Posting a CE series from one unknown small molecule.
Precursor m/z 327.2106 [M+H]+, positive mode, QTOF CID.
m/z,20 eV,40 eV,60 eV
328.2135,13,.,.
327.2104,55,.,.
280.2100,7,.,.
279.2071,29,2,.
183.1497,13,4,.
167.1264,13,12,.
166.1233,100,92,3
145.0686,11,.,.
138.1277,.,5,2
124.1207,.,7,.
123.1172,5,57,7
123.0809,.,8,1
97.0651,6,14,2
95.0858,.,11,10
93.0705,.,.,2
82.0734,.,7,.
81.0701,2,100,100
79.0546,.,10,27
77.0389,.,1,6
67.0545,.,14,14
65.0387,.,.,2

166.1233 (C10H16NO+) rules the low-energy spectrum, and 81.0701 (C6H9+) rules the high-energy one.
MS2 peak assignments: 279.2071 C16H27N2O2+, 183.1497 C10H19N2O+, 166.1233 C10H16NO+, 145.0686 C7H13OS+, 123.1172 C9H15+, 97.0651 C6H9O+, 95.0858 C7H11+, 81.0701 C6H9+
So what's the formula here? C17H30N2O2S
Resolved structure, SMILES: CSC1(CNC(=O)N2C(C)CC3CCCCC32)CCOCC1
